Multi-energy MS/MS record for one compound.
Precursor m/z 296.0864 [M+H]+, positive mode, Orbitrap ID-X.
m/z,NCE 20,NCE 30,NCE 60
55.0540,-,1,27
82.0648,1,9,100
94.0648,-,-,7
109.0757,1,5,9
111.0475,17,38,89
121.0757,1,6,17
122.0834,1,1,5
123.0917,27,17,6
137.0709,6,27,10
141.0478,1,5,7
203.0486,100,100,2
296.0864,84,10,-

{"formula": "C13H14FN3O2S", "smiles": "N(c1ccc(F)cc1)S(=O)(=O)c1cn2c(n1)CCCC2"}
